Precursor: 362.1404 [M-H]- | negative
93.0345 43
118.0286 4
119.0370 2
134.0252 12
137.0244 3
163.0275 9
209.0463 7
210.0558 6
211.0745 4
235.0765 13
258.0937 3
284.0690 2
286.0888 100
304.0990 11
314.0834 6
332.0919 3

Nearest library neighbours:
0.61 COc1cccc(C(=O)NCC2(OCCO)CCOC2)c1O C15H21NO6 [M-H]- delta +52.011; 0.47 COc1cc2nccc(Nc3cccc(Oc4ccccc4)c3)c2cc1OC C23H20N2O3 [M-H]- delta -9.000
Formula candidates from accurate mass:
C22H21NO4 (+1.7 ppm), C12H28ClFN3O4P (-3.6 ppm), C14H25F4NO3S (-4.0 ppm), C17H22ClN5O2 (+4.1 ppm), C17H19F2N5O2 (-8.3 ppm); 76 CHNOPSFCl formulas within 10 ppm
Empirical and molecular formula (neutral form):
C22H21NO4
Product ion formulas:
332.0919 C20H14NO4-, 314.0834 C20H12NO3-, 304.0990 C19H14NO3-, 286.0888 C19H12NO2-, 210.0558 C13H8NO2-, 134.0252 C7H4NO2-, 118.0286 C7H4NO-, 93.0345 C6H5O-
Propose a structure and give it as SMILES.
COc1cc(C)c(NC(=O)c2cccc(Oc3ccccc3)c2)cc1OC
Which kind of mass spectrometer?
Bruker timsTOF Pro 2
Energy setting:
60 eV
CCS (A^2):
198.4
